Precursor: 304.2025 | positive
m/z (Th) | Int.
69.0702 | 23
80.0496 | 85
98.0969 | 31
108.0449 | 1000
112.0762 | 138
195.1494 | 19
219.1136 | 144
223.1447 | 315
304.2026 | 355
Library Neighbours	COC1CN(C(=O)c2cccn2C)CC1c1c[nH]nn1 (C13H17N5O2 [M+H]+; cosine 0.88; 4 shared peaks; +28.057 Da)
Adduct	[M+H]+
Formula	C17H25N3O2
Fragments	223.1447 C12H19N2O2+; 219.1136 C12H15N2O2+; 112.0762 C6H10NO+; 108.0449 C6H6NO+; 98.0969 C6H12N+; 80.0496 C5H6N+
Rdbe	7
Smiles	C(=O)(C1CCN(C(=O)c2cccn2C)CC1)N1CCCCC1
Name	1-(1-methyl-1H-pyrrole-2-carbonyl)-4-(piperidine-1-carbonyl)piperidine
Instrument	Bruker timsTOF Pro 2
Collision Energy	stepped 20/40/60 eV
Ccs	172.2
